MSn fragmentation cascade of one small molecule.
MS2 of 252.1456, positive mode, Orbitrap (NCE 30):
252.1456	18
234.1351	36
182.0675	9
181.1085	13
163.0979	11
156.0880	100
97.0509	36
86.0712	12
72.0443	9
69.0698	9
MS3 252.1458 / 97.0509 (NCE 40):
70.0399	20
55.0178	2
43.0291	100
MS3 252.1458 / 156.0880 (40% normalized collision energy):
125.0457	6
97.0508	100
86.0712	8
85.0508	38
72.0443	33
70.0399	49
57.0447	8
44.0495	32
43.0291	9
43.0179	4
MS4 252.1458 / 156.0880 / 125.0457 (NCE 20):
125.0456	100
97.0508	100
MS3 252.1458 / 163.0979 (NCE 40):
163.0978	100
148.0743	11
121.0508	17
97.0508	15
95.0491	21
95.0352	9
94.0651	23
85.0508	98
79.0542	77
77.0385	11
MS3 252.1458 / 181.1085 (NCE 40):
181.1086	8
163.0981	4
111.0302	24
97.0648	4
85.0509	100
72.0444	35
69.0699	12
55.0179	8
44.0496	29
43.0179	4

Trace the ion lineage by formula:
C11H18N5O2+, minus C8H13NO2 gives C3H5N4+
C11H18N5O2+, minus C6H8O gives C5H10N5O+, minus CH5N gives C4H5N4O+
C11H18N5O2+, minus C3H7NO2 gives C8H11N4+
C11H18N5O2+, minus C3H5NO gives C8H13N4O+
1. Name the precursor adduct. [M+H]+
2. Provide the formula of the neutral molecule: C11H17N5O2
3. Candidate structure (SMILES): CNC(=O)Cn1cnc(NC(=O)CCC2CC2)n1
